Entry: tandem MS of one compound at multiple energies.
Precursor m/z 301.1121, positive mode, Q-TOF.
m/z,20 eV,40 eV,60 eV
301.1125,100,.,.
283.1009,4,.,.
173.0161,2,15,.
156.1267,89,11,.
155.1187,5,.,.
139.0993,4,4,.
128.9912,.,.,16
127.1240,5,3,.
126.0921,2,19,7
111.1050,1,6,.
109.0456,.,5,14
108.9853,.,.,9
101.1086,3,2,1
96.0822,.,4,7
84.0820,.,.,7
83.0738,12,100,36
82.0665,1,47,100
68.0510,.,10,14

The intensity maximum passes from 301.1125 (C14H19ClFN2O2+) at low energy to 82.0665 (C5H8N+) at high energy.
1. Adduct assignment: [M+H]+
2. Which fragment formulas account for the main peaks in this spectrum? 173.0161 C8H7ClFO+, 156.1267 C8H16N2O+, 128.9912 C6H3ClF+, 126.0921 C7H12NO+, 109.0456 C7H6F+, 83.0738 C5H9N+, 82.0665 C5H8N+, 68.0510 C4H6N+
3. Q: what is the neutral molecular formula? C14H18ClFN2O2
4. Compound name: 1-[3-(aminomethyl)pyrrolidin-1-yl]-2-(2-chloro-4-fluorophenoxy)propan-1-one
5. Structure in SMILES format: CC(Oc1ccc(F)cc1Cl)C(=O)N1CCC(CN)C1
